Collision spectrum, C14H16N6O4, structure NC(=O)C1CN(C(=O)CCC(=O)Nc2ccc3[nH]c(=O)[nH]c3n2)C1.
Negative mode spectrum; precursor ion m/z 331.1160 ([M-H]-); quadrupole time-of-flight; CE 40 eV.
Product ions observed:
110.024|4.0% <C5H4NO2->,
122.036|27.9%,
149.047|100.0% <C6H5N4O->,
160.051|2.2% <C8H6N3O->,
187.063|3.7% <C9H7N4O->,
231.052|9.5% <C10H7N4O3->
CCS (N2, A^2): 172.6
